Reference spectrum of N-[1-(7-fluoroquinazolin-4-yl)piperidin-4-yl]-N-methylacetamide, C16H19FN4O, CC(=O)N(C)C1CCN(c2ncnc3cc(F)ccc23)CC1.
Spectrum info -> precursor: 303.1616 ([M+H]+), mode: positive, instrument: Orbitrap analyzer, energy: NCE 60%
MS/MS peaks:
ion 176.0621: 100,
ion 70.0651: 43,
ion 67.0542: 10,
ion 140.1071: 9,
ion 112.0757: 7,
ion 230.1092: 6,
ion 202.0777: 6,
ion 147.0355: 5
